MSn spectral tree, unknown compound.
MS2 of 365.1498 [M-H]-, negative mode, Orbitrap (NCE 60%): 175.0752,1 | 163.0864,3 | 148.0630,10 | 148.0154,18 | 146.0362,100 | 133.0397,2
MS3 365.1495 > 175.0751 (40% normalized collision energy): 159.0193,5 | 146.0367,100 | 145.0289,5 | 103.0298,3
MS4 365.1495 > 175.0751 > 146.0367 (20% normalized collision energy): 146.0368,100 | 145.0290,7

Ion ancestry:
C21H21N2O4- -(C10H10N2O2)-> C11H11O2- -(C2H5)-> C9H6O2-
FORMULA	C21H22N2O4
CLASS	Anilides
SMILES	CCOc1ccc2oc(C)c(C(=O)Nc3ccc(N(C)C(C)=O)cc3)c2c1
NAME	5-ETHOXY-2-METHYL-N-[4-(N-METHYLACETAMIDO)PHENYL]-1-BENZOFURAN-3-CARBOXAMIDE
